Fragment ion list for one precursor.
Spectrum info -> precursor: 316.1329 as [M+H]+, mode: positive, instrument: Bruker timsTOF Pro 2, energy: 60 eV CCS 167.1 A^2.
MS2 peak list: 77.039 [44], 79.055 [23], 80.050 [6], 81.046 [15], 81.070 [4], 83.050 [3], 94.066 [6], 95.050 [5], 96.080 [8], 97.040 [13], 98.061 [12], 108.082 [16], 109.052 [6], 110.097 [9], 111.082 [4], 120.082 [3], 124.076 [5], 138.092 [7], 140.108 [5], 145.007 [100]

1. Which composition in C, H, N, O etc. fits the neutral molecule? C13H21N3O4S
2. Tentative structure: COC1CCC2OCCN(S(=O)(=O)c3cnn(C)c3)C2C1
